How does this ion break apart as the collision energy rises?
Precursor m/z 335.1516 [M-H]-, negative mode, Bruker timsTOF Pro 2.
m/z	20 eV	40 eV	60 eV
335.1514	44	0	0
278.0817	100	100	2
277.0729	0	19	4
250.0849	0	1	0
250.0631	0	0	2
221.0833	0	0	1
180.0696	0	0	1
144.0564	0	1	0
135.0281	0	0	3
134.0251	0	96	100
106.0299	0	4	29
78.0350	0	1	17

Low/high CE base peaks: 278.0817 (C15H10N4O2-) / 134.0251 (C7H4NO2-).
1. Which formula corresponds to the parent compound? C19H20N4O2
2. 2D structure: CCC(C)Oc1ccc(NC(=O)c2ccc(-n3cnnc3)cc2)cc1
3. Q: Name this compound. N-[4-(butan-2-yloxy)phenyl]-4-(4H-1,2,4-triazol-4-yl)benzamide
